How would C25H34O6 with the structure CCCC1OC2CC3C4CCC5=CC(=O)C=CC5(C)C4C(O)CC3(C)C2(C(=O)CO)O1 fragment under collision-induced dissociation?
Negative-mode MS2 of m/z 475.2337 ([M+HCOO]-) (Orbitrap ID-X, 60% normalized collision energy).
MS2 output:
strong (>30%): 44.9978 [CHO2-]
medium (5-30%): 172.0526 [C11H8O2-]
weak (<5%): 107.0497 [C7H7O-] 109.0654 [C7H9O-] 135.0446 [C8H7O2-] 295.1316 [C19H19O3-]
